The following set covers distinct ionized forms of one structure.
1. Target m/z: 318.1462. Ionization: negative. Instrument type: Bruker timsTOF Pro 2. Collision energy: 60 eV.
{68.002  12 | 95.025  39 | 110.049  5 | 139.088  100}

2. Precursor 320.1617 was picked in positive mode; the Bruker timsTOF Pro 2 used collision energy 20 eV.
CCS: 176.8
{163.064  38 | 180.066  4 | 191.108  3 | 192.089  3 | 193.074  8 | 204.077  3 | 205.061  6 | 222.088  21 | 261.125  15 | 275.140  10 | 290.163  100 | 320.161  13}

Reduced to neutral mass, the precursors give 319.1535 from 318.1462 as [M-H]-, 319.1544 from 320.1617 as [M+H]+.
Formula	C16H21N3O4
Fragments	from the [M+H]+ precursor, 222.088 C10H12N3O3+; 205.061 C10H9N2O3+
Smiles	CCC(CC)C(=O)Nc1nonc1-c1ccc(OC)c(OC)c1
